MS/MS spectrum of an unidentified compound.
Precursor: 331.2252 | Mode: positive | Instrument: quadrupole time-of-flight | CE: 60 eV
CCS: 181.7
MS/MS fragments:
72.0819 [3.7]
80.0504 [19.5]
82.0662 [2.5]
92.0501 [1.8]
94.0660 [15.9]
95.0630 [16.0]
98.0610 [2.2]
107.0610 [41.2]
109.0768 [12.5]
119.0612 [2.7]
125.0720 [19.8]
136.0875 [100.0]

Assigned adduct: [M+H]+. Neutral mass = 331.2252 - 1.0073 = 330.2179 Da.
Q: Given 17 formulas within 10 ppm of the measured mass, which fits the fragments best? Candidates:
C14H27FN6O2 -0.1 ppm, 99%
C15H31N4O2P -1.6 ppm, 99%
C17H26N6O +3.4 ppm, 100%
C14H30N6OS -6.8 ppm, 99%
Formula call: C17H26N6O | +3.4 ppm | RDBE 8
Product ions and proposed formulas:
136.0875 C7H10N3+, loss of C10H17N3O
125.0720 C6H9N2O+, loss of C11H18N4
107.0610 C6H7N2+, loss of C11H20N4O
95.0630 C5H7N2+, loss of C12H20N4O
80.0504 C5H6N+, loss of C12H21N5O
We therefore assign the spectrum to CCN1CCOC(CNc2ncc(C)c(C)n2)C1c1cnn(C)c1, a compound of formula C17H26N6O.
